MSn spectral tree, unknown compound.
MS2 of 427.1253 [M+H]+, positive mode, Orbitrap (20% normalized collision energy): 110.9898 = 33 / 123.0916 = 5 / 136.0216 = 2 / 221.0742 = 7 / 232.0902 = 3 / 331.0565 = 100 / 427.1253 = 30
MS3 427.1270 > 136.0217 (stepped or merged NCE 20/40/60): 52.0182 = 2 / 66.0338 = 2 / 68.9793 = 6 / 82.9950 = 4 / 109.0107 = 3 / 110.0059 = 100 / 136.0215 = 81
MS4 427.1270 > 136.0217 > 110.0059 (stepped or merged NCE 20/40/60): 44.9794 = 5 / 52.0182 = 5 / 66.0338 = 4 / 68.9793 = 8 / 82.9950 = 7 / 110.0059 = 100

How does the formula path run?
C21H23N4O2S2+ -(C14H17N3O2S)-> C7H6NS+ -(C2H2)-> C5H4NS+
- Give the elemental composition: C21H22N4O2S2
- In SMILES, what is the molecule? CCOc1cccc2sc(N(CCn3nc(C)cc3C)C(=O)c3cccs3)nc12
